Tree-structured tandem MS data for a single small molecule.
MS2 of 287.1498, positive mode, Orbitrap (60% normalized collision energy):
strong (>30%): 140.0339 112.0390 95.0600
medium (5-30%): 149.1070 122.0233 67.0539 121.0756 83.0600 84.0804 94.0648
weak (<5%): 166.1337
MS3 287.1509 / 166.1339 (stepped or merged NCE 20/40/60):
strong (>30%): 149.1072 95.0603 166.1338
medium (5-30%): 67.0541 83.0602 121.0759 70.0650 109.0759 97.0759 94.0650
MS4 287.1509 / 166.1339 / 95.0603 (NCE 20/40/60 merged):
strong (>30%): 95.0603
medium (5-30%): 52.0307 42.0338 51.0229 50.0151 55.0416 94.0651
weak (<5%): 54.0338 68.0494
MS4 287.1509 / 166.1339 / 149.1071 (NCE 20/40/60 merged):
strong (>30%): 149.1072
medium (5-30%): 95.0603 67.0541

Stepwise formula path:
C15H19N4O2+, minus C6H3NO2 gives C9H16N3+, minus C4H9N gives C5H7N2+
C15H19N4O2+, minus C6H3NO2 gives C9H16N3+, minus H3N gives C9H13N2+
Which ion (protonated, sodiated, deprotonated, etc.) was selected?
[M+H]+
Deduce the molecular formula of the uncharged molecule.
C15H18N4O2
Structure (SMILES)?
Cn1nccc1C1CCCCN1C(=O)c1ccc[nH]c1=O
